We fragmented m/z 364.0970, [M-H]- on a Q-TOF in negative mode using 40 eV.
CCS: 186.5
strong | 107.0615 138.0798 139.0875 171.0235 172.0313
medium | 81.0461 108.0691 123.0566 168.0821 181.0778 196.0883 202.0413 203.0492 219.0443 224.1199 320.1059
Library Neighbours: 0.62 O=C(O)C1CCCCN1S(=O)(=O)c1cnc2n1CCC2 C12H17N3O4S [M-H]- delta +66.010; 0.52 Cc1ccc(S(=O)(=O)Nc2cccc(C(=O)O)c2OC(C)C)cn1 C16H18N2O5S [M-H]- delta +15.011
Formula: C16H19N3O5S
Fragments: 172.0313 C6H8N2O2S-, 171.0235 C6H7N2O2S-, 139.0875 C7H11N2O-, 138.0798 C7H10N2O-, 107.0615 C6H7N2-
Rdbe: 9
Groups: carboxylic acid; methoxy; aniline nitrogen; sulfonamide; benzene ring; pyrazole
Smiles: COCn1nc(C)c(S(=O)(=O)N2CCc3cccc(C(=O)O)c32)c1C
Name: 1-{[1-(methoxymethyl)-3,5-dimethyl-1H-pyrazol-4-yl]sulfonyl}-2,3-dihydro-1H-indole-7-carboxylic acid
